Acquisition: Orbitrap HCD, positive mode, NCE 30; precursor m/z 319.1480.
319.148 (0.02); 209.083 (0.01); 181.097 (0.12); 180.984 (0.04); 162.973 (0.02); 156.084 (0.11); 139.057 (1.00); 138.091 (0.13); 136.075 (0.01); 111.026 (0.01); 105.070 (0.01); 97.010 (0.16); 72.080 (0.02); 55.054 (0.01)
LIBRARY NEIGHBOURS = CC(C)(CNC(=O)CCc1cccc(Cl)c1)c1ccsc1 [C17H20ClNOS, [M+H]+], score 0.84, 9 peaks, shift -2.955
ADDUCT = [M+H]+
FORMULA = C17H22N2O2S
RDBE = 8
SMILES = CCOc1ccc(NC(=O)NCC(C)(C)c2ccsc2)cc1
